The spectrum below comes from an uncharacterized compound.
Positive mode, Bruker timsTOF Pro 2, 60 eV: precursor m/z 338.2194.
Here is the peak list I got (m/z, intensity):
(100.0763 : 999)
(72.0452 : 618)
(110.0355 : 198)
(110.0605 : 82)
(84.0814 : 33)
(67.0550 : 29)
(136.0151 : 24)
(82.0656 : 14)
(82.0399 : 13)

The [M+H]+ assignment implies a neutral mass of 338.2194 - 1.0073 = 337.2121 Da.
Mass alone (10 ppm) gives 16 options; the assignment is C16H27N5O3, error +2.2 ppm, RDBE 6.
Breaking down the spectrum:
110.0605 C6H8NO+, loss of C10H20N4O2
110.0355 C4H4N3O+, loss of C12H24N2O2
100.0763 C5H10NO+, loss of C11H18N4O2
84.0814 C5H10N+, loss of C11H18N4O3; tetrahydropyridinium (piperidine type)
72.0452 C3H6NO+, loss of C13H22N4O2
Annotation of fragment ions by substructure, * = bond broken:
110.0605 *C(=O)N1CCC(*)CC1
110.0355 *C(=O)c1ncn(*)c1N
100.0763 *C(=O)N(CC)CC
84.0814 *C1CCN(*)CC1
Spectrum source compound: C1CN(C(=O)N(CC)CC)CCC1n1cnc(C(=O)OCC)c1N, C16H27N5O3.
